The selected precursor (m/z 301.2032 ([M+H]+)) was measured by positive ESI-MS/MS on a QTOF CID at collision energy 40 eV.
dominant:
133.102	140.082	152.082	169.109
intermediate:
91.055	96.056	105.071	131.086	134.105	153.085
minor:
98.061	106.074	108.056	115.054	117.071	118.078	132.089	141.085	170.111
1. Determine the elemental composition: C17H24N4O
2. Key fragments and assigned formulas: 152.082 C7H10N3O+; 140.082 C6H10N3O+; 133.102 C10H13+
3. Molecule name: [1-(3,4-dimethylphenyl)ethyl]({5H,6H,8H,9H-[1,2,4]triazolo[4,3-d][1,4]oxazepin-3-yl}methyl)amine
4. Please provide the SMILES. O1CCc2nnc(CNC(C)c3ccc(C)c(C)c3)n2CC1
